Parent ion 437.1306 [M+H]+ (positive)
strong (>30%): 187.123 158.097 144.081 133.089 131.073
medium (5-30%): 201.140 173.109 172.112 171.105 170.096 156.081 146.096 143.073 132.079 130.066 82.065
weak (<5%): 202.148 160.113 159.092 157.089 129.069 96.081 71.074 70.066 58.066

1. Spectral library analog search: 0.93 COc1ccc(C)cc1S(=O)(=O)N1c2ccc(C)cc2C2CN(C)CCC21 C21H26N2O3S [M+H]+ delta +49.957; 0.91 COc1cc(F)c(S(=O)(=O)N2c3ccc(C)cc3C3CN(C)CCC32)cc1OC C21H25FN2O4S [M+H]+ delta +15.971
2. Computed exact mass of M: 436.1224
3. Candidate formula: C21H25ClN2O4S
4. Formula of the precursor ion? C21H26ClN2O4S+
5. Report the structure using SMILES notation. COc1cc(Cl)c(S(=O)(=O)N2c3ccc(C)cc3C3CN(C)CCC32)cc1OC
6. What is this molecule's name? (4aR,9bS)-5-(2-chloro-4,5-dimethoxybenzenesulfonyl)-2,8-dimethyl-1H,2H,3H,4H,4aH,5H,9bH-pyrido[4,3-b]indole
7. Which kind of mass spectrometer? Bruker timsTOF Pro 2
8. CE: 60 eV
9. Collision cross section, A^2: 199.2
